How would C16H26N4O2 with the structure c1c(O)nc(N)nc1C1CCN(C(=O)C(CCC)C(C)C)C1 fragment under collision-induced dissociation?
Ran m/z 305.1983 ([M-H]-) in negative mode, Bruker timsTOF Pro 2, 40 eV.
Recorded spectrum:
m/z,int,label
107.0608,10,C6H7N2-
137.0720,61,C7H9N2O-
142.1236,13,C8H16NO-
179.0936,13,C8H11N4O-
233.1035,9,C11H13N4O2-
262.1946,9,C15H24N3O-
263.1757,100,
305.1978,13,C16H25N4O2-
Ion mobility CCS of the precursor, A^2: 195.6
